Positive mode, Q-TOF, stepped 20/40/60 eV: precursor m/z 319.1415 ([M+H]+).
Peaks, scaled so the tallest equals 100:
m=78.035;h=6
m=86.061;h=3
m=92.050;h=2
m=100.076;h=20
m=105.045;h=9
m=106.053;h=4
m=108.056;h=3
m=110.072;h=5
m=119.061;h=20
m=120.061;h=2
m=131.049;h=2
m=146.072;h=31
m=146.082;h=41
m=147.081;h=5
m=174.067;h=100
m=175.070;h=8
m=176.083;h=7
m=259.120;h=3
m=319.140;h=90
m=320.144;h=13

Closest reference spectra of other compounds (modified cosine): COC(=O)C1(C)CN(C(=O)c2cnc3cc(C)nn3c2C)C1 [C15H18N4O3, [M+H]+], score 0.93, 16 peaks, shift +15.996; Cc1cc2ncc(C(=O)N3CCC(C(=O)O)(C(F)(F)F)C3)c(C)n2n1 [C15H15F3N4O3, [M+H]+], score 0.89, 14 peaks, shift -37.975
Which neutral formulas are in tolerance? C12H19FN4O5 (+0.9 ppm), C15H18F4N2O (-4.1 ppm), C15H18N4O4 (+4.5 ppm); 46 CHNOPSFCl formulas within 10 ppm
Candidate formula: C15H18N4O4
Functional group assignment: carboxylic acid, amide, methoxy, pyrrolidine, pyrazole, pyrimidine
Can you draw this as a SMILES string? COC1(C(=O)O)CCN(C(=O)c2cnc3cc(C)nn3c2C)C1
